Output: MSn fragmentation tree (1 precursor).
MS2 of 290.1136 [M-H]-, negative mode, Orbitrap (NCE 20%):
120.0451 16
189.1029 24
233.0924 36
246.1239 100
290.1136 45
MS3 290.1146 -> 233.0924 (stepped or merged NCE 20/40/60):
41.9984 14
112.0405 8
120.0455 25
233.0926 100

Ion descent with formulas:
C14H16N3O4- -(C2H3NO)-> C12H13N2O3-
Give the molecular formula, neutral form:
C14H17N3O4
Which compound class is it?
Organic acids and derivatives > Carboxylic acids and derivatives
Tentative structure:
NCC(=O)N1CC(NC(=O)c2ccccc2)CC1C(=O)O
Known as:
Danegaptide
